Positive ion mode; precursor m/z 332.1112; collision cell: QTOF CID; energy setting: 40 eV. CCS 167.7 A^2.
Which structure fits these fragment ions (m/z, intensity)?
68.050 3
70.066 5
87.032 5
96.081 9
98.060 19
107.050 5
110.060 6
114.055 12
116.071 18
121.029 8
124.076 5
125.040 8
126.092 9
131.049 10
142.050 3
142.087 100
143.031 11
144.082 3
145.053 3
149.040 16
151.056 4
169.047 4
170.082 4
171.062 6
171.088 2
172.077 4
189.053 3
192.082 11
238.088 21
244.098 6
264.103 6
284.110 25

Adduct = [M+H]+
Neutral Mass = 331.1031
Formula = C15H16F3NO4
Smiles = CC(Oc1ccccc1C(F)(F)F)C(=O)N1CCC(C(=O)O)C1
